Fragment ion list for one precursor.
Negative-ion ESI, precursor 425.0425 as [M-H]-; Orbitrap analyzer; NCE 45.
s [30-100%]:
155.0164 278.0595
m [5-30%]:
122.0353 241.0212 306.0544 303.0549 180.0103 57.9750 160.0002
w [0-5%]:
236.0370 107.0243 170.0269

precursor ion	C16H17N4O4S3-
formula	C16H18N4O4S3
smiles	CCSc1nnc(NC(=O)C2CCC(=O)N2S(=O)(=O)c2ccc(C)cc2)s1
name	N-[5-(ETHYLSULFANYL)-1,3,4-THIADIAZOL-2-YL]-1-(4-METHYLBENZENESULFONYL)-5-OXOPYRROLIDINE-2-CARBOXAMIDE
